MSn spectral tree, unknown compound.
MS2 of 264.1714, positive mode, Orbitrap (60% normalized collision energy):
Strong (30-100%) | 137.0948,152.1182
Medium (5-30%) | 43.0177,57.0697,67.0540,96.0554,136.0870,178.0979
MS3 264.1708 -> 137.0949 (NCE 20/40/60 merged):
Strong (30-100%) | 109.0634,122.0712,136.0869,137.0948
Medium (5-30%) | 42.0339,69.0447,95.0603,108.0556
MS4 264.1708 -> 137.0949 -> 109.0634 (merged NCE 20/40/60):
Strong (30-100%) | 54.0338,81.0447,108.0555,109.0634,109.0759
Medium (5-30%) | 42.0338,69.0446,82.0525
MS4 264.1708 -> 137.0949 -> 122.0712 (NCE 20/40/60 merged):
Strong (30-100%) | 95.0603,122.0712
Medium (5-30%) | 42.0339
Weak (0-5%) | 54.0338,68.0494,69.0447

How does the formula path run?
C14H22N3O2+ -(C7H11O2)-> C7H11N3+ -(C2H4)-> C5H7N3+
C14H22N3O2+ -(C7H11O2)-> C7H11N3+ -(CH3)-> C6H8N3+
- Adduct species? [M+H]+
- Chemical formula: C14H21N3O2
- SMILES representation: CC(C)(C)c1ncc(NC(=O)C2CCOCC2)cn1
